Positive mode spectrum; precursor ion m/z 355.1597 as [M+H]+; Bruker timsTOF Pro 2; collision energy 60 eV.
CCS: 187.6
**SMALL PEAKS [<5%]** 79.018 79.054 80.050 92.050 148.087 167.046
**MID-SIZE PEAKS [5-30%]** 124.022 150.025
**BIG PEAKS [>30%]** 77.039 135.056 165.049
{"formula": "C19H22N4OS", "smiles": "CN(C(=O)c1cc(C2CC2)n(C(C)(C)C)n1)c1nc2ccccc2s1"}
